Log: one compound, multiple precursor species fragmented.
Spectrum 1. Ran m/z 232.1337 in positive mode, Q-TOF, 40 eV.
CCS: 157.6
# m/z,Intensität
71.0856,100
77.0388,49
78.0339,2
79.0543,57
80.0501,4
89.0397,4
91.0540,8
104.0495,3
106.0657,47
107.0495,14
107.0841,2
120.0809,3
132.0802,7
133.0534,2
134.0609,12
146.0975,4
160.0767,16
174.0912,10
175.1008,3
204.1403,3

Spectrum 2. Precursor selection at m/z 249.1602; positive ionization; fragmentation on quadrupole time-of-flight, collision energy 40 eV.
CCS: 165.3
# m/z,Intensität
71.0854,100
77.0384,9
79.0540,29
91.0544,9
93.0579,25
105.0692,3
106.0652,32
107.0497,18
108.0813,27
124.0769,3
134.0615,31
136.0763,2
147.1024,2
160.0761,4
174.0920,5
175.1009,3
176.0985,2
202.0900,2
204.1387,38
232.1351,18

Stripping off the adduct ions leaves 248.1530 from 232.1337 as [M+H-NH3]+, 248.1529 from 249.1602 as [M+H]+.
- What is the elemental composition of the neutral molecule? C14H20N2O2
- Major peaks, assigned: from the [M+H]+ precursor, 204.1387 C13H18NO+; 134.0615 C8H8NO+; 106.0652 C7H8N+; 79.0540 C6H7+; 71.0854 C5H11+
- Structure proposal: CCC(C)(C)C(=O)Nc1ccc(C)c(C(N)=O)c1
